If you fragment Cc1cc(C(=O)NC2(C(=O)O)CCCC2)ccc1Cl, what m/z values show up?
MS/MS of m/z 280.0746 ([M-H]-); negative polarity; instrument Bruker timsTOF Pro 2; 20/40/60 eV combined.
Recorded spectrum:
125.017 (32%) / 200.108 (12%) / 236.085 (66%) / 280.076 (100%)
